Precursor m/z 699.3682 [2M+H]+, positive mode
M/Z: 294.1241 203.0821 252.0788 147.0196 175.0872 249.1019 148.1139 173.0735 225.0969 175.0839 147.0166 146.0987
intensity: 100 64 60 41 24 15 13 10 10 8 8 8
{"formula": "C21H23N3O2", "rdbe": "12", "groups": "amide; benzene ring; pyridine", "smiles": "CC1CC1N(C(=O)c1cnc2onc(C(C)(C)C)c2c1)c1ccccc1", "instrument": "Bruker timsTOF Pro 2", "collision_energy": "60 eV"}
